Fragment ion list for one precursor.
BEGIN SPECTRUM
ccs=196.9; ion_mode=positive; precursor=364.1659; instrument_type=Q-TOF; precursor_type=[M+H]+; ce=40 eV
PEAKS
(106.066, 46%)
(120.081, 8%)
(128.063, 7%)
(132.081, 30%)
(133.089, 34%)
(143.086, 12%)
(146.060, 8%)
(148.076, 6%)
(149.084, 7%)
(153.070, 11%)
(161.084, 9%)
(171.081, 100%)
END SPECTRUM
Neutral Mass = 363.1583
Precursor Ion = C21H22N3O3+
Fragments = 171.081 C12H11O+; 161.084 C10H11NO+; 153.070 C12H9+; 143.086 C11H11+; 133.089 C9H11N+; 132.081 C9H10N+; 120.081 C8H10N+; 106.066 C7H8N+
Formula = C21H21N3O3
Rdbe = 13
Groups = amide, urea, benzene ring
Smiles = CC(Oc1cccc2ccccc12)C(=O)Nc1ccc(CNC(N)=O)cc1
